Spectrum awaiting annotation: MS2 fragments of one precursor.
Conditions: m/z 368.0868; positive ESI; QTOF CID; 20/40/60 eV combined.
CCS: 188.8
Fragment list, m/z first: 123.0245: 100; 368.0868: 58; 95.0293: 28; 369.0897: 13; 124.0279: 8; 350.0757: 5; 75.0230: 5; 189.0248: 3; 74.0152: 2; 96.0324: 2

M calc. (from [M+H]+): 368.0868 - 1.0073 = 367.0795 Da
Of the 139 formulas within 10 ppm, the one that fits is C19H14FN3O2S (+1.2 ppm, RDBE 14).
My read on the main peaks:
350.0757 C19H13FN3OS+, loss of water (H2O)
123.0245 C7H4FO+, loss of C12H11N3OS
95.0293 C6H4F+, loss of C13H11N3O2S
75.0230 C6H3+, loss of C13H12FN3O2S
Product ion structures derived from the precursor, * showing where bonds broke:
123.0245 *C(=O)c1ccccc1F
95.0293 *c1ccccc1F
75.0230 *c1ccccc1*
We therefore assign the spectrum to O=C(Nc1nc(-c2ccc(OC)c(CC#N)c2)cs1)c1ccccc1F, a compound of formula C19H14FN3O2S.
